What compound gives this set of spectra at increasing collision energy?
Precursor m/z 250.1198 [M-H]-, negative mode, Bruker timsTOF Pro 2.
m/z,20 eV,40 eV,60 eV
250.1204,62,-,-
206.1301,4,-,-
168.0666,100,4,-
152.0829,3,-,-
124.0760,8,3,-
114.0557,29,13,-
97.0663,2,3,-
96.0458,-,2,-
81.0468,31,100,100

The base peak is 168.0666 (C8H10NO3-) when the collision energy is low and 81.0468 (C4H5N2-) when it is high.
- Assign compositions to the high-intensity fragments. 168.0666 C8H10NO3-; 114.0557 C5H8NO2-; 81.0468 C4H5N2-
- Assigned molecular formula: C12H17N3O3
- Enter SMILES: C(Cn1cc(C)cn1)C(=O)NC1CC(C(=O)O)C1
